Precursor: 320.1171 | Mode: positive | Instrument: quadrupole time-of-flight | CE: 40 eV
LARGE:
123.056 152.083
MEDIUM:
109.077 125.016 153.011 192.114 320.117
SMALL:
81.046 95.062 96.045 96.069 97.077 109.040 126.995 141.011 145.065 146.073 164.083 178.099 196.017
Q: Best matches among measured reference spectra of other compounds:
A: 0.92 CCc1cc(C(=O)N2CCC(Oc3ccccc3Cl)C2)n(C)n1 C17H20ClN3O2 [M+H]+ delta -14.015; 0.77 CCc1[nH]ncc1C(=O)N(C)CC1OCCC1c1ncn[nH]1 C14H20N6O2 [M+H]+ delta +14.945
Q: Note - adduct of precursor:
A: [M+H]+
Q: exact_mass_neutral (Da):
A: 319.1088
Q: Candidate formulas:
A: C14H17N5O2S (-1.5 ppm), C16H18ClN3O2 (+3.4 ppm), C21H18ClN (-9.3 ppm), C13H18FNO7 (+9.7 ppm); 52 CHNOPSFCl formulas within 10 ppm
Q: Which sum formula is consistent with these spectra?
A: C16H18ClN3O2
Q: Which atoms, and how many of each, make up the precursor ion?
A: C16H19ClN3O2+
Q: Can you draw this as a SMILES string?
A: Cc1cc(C(=O)N2CCC(Oc3cccc(Cl)c3)C2)n(C)n1
